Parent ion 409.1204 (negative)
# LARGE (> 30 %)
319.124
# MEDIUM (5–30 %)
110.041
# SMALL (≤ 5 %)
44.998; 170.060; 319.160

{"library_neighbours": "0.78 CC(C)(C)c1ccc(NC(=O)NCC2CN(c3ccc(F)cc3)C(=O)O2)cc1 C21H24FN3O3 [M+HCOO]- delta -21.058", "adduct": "[M+HCOO]-", "neutral_mass": "364.1223", "formula": "C21H17FN2O3", "fragments": "319.124 C20H16FN2O-; 110.041 C6H5FN-; 44.998 CHO2-", "rdbe": "14", "smiles": "O=C(NCC1CN(c2ccc(F)cc2)C(=O)O1)c1cccc2ccccc12", "instrument": "Orbitrap ID-X", "collision_energy": "NCE 20"}
